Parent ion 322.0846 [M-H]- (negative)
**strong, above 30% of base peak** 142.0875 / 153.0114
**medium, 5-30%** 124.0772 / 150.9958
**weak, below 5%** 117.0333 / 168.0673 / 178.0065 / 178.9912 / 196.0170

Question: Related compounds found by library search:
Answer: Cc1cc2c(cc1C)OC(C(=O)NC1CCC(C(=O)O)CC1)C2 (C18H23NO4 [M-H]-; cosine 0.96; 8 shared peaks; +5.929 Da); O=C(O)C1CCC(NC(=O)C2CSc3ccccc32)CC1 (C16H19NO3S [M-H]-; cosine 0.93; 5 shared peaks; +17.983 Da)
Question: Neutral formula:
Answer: C16H18ClNO4
Question: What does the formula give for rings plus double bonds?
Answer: 8
Question: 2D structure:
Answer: O=C(O)C1CCC(NC(=O)C2Cc3cc(Cl)ccc3O2)CC1
Question: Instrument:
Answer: Bruker timsTOF Pro 2
Question: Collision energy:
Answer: 40 eV
Question: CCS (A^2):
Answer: 187.8
